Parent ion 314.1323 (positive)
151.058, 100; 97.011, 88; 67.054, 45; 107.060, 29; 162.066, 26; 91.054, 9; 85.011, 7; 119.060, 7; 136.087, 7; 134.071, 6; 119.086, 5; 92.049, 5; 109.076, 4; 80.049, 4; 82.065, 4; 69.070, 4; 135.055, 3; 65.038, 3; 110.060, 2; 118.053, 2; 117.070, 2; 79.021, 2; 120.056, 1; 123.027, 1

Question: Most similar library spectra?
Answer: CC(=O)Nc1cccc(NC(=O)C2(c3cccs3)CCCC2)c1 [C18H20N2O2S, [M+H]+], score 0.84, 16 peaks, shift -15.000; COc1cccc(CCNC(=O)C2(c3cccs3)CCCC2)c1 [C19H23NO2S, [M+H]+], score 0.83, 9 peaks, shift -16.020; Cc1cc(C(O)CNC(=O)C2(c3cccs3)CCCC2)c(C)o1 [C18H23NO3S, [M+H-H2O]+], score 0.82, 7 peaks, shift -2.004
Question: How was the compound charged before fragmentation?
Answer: [M+H]+
Question: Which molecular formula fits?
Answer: C17H19N3OS
Question: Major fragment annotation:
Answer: 162.066 C8H8N3O+, 151.058 C9H11S+, 107.060 C6H7N2+, 97.011 C5H5S+, 67.054 C5H7+
Question: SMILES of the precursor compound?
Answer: O=C(N1CCc2ncncc2C1)C1(c2cccs2)CCCC1
Question: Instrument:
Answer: Orbitrap ID-X
Question: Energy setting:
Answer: NCE 60
